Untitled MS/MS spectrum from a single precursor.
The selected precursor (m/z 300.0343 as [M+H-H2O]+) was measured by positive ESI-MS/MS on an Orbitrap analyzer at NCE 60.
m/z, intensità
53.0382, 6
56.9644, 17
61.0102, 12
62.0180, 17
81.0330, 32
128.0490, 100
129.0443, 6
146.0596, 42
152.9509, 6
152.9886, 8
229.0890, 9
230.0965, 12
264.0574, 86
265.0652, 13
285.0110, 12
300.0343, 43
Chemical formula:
C17H13Cl2NO
Structure, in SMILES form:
c1cc(C(O)Cc2ccc3ccccc3n2)cc(Cl)c1Cl
Which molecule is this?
1-(3,4-dichlorophenyl)-2-(2-quinolinyl)ethanol
